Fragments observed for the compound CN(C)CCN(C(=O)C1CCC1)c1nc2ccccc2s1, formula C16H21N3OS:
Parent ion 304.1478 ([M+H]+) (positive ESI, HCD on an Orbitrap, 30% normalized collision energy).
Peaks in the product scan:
- large: 259.0899 [C14H15N2OS+]; 177.0481 [C9H9N2S+]; 222.1061 [C11H16N3S+]
- medium: 72.0807 [C4H10N+]; 55.0542 [C4H7+]; 231.0589 [C12H11N2OS+]
- small: 304.1478 [C16H22N3OS+]; 83.0490 [C5H7O+]
